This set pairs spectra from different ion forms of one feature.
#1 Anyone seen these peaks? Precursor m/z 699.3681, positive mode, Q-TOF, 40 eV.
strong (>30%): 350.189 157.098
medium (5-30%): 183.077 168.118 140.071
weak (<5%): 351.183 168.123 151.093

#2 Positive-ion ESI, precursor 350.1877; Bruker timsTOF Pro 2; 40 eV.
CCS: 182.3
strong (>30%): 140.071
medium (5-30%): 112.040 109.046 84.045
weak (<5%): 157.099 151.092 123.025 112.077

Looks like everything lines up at 349.1804 from 699.3681 as [2M+H]+; 349.1804 from 350.1877 as [M+H]+ neutral.
formula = C18H24FN3O3
fragments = from the [M+H]+ precursor, 157.099 C7H13N2O2+, 109.046 C7H6F+, 84.045 C4H6NO+
smiles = C(CCN1C(=O)CCC1=O)NC(=O)NCC(C)(C)c1ccccc1F
